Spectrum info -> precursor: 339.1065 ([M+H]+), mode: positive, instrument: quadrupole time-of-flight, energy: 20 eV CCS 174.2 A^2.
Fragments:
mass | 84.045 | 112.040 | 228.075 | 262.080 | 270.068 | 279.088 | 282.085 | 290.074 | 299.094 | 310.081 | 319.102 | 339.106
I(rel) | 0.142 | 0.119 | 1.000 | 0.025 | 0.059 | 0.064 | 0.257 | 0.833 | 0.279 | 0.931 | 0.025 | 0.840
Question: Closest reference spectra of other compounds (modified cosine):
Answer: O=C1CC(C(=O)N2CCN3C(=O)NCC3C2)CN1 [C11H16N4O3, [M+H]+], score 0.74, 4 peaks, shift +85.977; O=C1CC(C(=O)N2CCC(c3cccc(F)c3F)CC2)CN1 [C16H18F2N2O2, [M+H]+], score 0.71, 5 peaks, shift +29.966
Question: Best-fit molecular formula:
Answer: C15H13F3N4O2
Question: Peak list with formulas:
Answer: 310.081 C14H11F3N3O2+, 299.094 C15H12FN4O2+, 290.074 C14H10F2N3O2+, 282.085 C13H11F3N3O+, 228.075 C10H9F3N3+
Question: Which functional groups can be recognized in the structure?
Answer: amide; lactam; benzene ring; pyrazole; trifluoromethyl
Question: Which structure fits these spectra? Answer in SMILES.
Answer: O=C1CC(C(=O)Nc2cnn(-c3ccccc3)c2C(F)(F)F)CN1
